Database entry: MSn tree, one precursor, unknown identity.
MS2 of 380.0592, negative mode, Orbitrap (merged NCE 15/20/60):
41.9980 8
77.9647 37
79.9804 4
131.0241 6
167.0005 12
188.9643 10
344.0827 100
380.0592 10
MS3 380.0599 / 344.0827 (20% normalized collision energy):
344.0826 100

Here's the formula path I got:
C14H20Cl2N3O3S-, minus ClH gives C14H19ClN3O3S-
1. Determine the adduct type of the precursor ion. [M+Cl]-
2. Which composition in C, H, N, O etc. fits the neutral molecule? C14H20ClN3O3S
3. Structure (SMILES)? CC1CCCC(C)N1NC(=O)c1ccc(Cl)c(S(N)(=O)=O)c1
4. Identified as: clopamide
